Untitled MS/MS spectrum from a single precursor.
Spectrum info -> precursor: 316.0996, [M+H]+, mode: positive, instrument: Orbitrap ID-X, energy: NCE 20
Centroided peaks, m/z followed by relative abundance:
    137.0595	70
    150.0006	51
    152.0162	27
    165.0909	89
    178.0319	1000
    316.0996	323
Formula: C17H17NO3S
Name: 2-[2-(4-Ethoxy-phenoxy)-ethylsulfanyl]-benzooxazole
Smiles: CCOc1ccc(OCCSc2nc3ccccc3o2)cc1
